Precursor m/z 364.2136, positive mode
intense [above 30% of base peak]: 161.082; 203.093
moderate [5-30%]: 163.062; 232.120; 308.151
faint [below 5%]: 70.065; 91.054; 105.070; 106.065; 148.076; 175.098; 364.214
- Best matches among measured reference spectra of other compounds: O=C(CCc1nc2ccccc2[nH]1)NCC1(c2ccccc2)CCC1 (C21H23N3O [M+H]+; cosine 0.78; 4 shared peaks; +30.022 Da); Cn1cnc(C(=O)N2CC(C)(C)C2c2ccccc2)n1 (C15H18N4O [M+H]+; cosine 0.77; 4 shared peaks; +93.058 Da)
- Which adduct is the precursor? [M+H]+
- Possible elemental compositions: C15H30ClF4N3 (-0.3 ppm), C21H25N5O (+1.1 ppm), C13H29N7O3S (+2.9 ppm); 17 CHNOPSFCl formulas within 5 ppm
- Which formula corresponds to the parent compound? C21H25N5O
- Precursor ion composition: C21H26N5O+
- Give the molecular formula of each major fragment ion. 308.151 C17H18N5O+; 232.120 C11H14N5O+; 203.093 C10H11N4O+; 161.082 C8H9N4+
- Total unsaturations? 12
- Instrument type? Orbitrap ID-X
- Energy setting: NCE 45%
